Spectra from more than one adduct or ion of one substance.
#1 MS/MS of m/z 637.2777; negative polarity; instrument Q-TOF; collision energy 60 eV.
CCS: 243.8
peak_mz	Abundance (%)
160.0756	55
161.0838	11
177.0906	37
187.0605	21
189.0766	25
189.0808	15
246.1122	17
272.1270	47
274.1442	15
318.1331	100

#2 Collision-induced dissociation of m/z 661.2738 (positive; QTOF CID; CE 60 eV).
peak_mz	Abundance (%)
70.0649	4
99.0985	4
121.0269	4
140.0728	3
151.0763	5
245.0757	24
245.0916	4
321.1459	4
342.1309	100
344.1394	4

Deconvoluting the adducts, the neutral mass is 319.1425 from 637.2777 as [2M-H]-; 319.1423 from 661.2738 as [2M+Na]+.
Q: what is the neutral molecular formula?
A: C17H21NO5
Q: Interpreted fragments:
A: from the [2M-H]- precursor, 189.0808 C11H11NO2-
Q: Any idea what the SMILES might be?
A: O=C(O)C1CCCN1C(=O)c1ccc(OCC2CCCO2)cc1
Q: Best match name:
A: (2R)-1-{4-[(oxolan-2-yl)methoxy]benzoyl}pyrrolidine-2-carboxylic acid
